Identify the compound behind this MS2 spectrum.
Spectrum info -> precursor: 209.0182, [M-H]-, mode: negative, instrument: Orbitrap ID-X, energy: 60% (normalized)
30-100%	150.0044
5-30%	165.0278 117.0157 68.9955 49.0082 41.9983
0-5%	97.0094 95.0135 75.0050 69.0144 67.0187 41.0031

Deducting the [M-H]- adduct from the precursor gives 209.0182 + 1.0073 = 210.0255 Da.
Searched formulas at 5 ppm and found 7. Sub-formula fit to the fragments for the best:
C6H5F3N2O3 +1.2 ppm, 100%
C7H9F2O3P -1.2 ppm, 18%
C8H9ClF2O2 -2.1 ppm, 18%
C9H7FN2OS -4.0 ppm, 15%
C10H8FO2P +4.2 ppm, 87%
m/z 68.9955 unexplained by C10H8FO2P; explained by C6H5F3N2O3 as CF3-.
C6H5F3N2O3 is favoured by the fragmentation data (+1.2 ppm; RDBE 4).
Product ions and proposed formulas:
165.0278 C5H4F3N2O-, loss of carbon dioxide (CO2)
150.0044 C4HF3N2O-, loss of C2H3O2
68.9955 CF3-, loss of C5H4N2O3
41.9983 CNO-, loss of C5H4F3NO2; cyanate
Substructure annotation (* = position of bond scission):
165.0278 *CN1N=C(C(F)(F)F)CC1=O
150.0044 *N1N=C(C(F)(F)F)CC1=O
68.9955 *C(F)(F)F
What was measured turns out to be C1C(=O)N(CC(=O)O)N=C1C(F)(F)F, i.e. C6H5F3N2O3.
